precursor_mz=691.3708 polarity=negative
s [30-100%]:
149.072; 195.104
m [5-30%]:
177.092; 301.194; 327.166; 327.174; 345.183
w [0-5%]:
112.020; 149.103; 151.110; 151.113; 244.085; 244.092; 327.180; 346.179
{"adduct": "[2M-H]-", "formula": "C19H26N2O4", "fragments": "301.194 C18H25N2O2-; 195.104 C11H15O3-; 149.072 C8H9N2O-", "name": "3-cyclohexyl-3-[(4-acetamidophenyl)carbamoyl]-3-methylpropanoic acid", "smiles": "C(=O)(Nc1ccc(NC(C)=O)cc1)C(C)(CC(=O)O)C1CCCCC1", "instrument": "Bruker timsTOF Pro 2", "collision_energy": "60 eV", "ccs": "265.2"}
